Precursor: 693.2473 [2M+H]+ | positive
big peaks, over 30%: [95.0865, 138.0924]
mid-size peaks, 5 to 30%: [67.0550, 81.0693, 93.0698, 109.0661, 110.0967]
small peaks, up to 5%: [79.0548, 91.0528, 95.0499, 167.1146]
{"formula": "C17H19ClN4O2", "fragments": "138.0924 C8H12NO+, 110.0967 C7H12N+, 109.0661 C7H9O+, 95.0865 C7H11+, 93.0698 C7H9+, 91.0528 C7H7+, 81.0693 C6H9+, 67.0550 C5H7+", "smiles": "O=C(NCc1nc(-c2cccc(Cl)c2)no1)N1CCC2(CCC2)C1", "instrument": "Bruker timsTOF Pro 2", "collision_energy": "60 eV", "ccs": "248.1"}
